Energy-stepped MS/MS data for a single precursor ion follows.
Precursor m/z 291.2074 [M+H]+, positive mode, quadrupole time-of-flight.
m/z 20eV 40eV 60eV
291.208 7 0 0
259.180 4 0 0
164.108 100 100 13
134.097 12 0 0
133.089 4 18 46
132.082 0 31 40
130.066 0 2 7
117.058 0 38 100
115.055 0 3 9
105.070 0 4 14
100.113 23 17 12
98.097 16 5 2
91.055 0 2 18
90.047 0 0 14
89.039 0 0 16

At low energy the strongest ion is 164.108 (C10H14NO+), but at high energy 117.058 (C8H7N+) outgrows it.
1. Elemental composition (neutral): C17H26N2O2
2. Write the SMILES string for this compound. COCc1cccc(NC(C)C(=O)N2CCC(C)CC2)c1
